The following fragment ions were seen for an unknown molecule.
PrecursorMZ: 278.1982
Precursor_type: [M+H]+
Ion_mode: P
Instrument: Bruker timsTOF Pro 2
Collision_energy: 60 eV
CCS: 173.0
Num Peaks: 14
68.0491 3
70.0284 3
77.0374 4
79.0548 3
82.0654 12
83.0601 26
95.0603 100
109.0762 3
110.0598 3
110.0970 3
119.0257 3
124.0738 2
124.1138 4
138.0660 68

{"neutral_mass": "277.1903", "precursor_ion": "C14H24N5O+", "fragments": "138.0660 C6H8N3O+, 124.1138 C8H14N+, 95.0603 C5H7N2+, 83.0601 C4H7N2+, 82.0654 C5H8N+", "formula": "C14H23N5O", "rdbe": "6", "groups": "tertiary amine, urea, pyrrolidine, imidazole", "smiles": "CN1CCC2(CCN(C(=O)NCc3cncn3C)C2)C1", "name": "7-methyl-N-[(1-methyl-1H-imidazol-5-yl)methyl]-2,7-diazaspiro[4.4]nonane-2-carboxamide"}
